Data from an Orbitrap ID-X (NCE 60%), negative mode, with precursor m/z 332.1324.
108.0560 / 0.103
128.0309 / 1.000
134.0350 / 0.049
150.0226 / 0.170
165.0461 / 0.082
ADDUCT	[M-H]-
CANDIDATE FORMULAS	C9H25FN5O3PS (-0.9 ppm), C16H17F2N5O (-1.3 ppm), C13H24ClN5OS (+2.0 ppm), C11H17F6N5 (+2.6 ppm), C13H18F3N5O2 (-4.8 ppm); 23 CHNOPSFCl formulas within 5 ppm
FORMULA	C16H17F2N5O
PRECURSOR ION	C16H16F2N5O-
SMILES	Cc1ccc(N2CC(N(C)C(=O)Nc3c(F)cccc3F)C2)nn1
